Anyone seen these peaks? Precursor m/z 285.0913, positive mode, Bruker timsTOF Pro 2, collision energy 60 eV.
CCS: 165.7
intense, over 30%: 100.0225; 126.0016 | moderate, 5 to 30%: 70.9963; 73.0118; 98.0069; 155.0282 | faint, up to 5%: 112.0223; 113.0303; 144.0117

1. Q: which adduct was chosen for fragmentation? [M+H]+
2. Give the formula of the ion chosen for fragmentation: C12H17N2O4S+
3. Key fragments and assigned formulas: 155.0282 C6H7N2OS+; 126.0016 C5H4NOS+; 100.0225 C4H6NS+; 98.0069 C4H4NS+
4. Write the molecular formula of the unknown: C12H16N2O4S
5. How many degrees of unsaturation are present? 6
6. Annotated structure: Cc1ncsc1C(=O)N(CC(=O)O)C1CCOCC1
7. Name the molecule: 2-[1-(4-methyl-1,3-thiazol-5-yl)-N-(oxan-4-yl)formamido]acetic acid
